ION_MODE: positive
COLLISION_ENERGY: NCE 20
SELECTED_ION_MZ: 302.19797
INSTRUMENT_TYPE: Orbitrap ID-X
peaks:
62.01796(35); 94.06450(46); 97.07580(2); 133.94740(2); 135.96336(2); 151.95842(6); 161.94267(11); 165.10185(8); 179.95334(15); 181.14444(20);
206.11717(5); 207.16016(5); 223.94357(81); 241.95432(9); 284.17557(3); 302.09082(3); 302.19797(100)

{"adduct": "[M+H]+", "neutral_mass": "301.1903", "fragments": "207.16016 C11H19N4+; 206.11717 C10H14N4O+; 181.14444 C9H17N4+; 94.06450 C6H8N+", "formula": "C16H23N5O", "rdbe": "8", "smiles": "CC(C(=O)Nc1n[nH]c(CCC2CCCC2)n1)n1cccc1"}
